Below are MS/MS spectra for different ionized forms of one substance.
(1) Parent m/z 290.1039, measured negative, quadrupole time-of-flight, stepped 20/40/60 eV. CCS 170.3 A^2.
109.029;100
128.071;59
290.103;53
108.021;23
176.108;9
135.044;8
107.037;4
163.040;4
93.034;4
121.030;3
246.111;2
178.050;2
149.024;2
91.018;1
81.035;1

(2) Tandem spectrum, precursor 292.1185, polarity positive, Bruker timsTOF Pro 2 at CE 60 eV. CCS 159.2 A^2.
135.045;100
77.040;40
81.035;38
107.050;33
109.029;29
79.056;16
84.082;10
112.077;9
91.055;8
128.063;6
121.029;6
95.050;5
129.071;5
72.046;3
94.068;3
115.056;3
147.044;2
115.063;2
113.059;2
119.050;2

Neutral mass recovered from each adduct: 291.1112 from 290.1039 as [M-H]-, 291.1112 from 292.1185 as [M+H]+.
Formula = C15H17NO5
Fragments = from the [M+H]+ precursor, 135.045 C8H7O2+; 109.029 C6H5O2+; 107.050 C7H7O+; 81.035 C5H5O+; 77.040 C6H5+
Smiles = CC(NC(=O)C1COc2ccccc2O1)(C(=O)O)C1CC1
